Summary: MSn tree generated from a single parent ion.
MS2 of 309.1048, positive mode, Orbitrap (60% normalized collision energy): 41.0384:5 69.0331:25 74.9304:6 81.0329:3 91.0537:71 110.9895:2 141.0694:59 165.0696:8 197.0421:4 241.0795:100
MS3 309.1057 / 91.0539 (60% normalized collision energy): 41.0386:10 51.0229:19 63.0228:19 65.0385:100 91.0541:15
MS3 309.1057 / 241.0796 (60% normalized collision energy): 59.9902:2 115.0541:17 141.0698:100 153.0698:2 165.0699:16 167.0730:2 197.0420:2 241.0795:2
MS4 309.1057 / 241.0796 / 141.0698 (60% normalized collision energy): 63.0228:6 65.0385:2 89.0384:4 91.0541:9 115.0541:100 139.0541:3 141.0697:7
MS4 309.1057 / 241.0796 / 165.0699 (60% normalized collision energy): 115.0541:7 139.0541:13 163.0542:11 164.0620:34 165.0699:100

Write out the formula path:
C18H17N2OS+, minus C4H4O gives C14H13N2S+, minus C3H4N2S gives C11H9+
adduct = [M+H]+
formula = C18H16N2OS
smiles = C(c1cnc(NC(=O)C2CC2)s1)c1cccc2ccccc12
